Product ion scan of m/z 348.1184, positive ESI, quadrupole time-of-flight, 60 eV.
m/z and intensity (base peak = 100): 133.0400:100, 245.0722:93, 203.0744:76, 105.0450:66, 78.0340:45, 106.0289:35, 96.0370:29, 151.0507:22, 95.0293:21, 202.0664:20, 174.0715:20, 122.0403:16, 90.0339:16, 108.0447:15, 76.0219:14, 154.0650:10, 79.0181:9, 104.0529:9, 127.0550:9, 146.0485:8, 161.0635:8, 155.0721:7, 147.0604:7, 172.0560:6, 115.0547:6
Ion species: [M+H]+
Neutral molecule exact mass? 347.1104
Precursor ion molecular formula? C17H19FN3O2S+
Can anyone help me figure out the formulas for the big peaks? 245.0722 C13H10FN2O2+; 203.0744 C12H10FNO+; 151.0507 C7H7N2O2+; 133.0400 C7H5N2O+; 106.0289 C6H4NO+; 105.0450 C6H5N2+; 96.0370 C6H5F+; 78.0340 C5H4N+
Which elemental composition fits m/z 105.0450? C6H5N2+
Going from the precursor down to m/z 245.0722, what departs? C4H9NS
Assigned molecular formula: C17H18FN3O2S
Unsaturation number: 10
Which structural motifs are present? urea; thioether; benzene ring; pyridine; aryl fluoride
Best-matching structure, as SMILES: O=C(NCc1ccc(Oc2ccc(F)cc2)nc1)N1CCSCC1
